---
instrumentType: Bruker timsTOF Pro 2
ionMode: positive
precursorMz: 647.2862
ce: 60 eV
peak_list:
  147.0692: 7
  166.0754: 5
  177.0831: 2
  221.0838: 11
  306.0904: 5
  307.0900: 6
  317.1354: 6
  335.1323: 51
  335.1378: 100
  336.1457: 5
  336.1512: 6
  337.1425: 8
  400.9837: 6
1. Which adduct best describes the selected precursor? [2M+Na]+
2. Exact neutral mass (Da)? 312.1474
3. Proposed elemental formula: C18H20N2O3
4. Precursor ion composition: C36H40N4NaO6+
5. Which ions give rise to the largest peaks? 335.1378 C18H20N2NaO3+
6. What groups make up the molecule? amide, benzene ring, pyridine
7. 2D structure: O(CC)c1ccc2c(c1)CN(C(=O)c1c[nH]c(C)cc1=O)CC2
